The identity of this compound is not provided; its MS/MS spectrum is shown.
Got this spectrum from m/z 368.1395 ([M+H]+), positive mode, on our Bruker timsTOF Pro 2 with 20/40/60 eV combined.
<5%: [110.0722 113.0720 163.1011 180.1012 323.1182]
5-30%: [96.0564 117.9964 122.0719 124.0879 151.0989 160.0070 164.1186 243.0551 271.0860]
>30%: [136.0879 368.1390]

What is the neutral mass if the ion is [M+H]+? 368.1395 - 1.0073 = 367.1322 Da.
Formula: C15H21N5O4S, +2.2 ppm, RDBE 8 (one of 88 candidates at 10 ppm).
The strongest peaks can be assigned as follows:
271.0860 C10H15N4O3S+, loss of C5H7NO
243.0551 C8H11N4O3S+, loss of C7H11NO
164.1186 C9H14N3+, loss of C6H8N2O4S
160.0070 C5H6NO3S+, loss of C10H16N4O
151.0989 C7H11N4+, loss of C8H11NO4S
136.0879 C7H10N3+, loss of C8H12N2O4S
124.0879 C6H10N3+, loss of C9H12N2O4S
117.9964 C3H4NO2S+, loss of C12H18N4O2
96.0564 C4H6N3+, loss of C11H16N2O4S
We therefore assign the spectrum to CCn1nccc1N1CCCC(NS(=O)(=O)c2c(C)noc2C)C1=O, a compound of formula C15H21N5O4S.
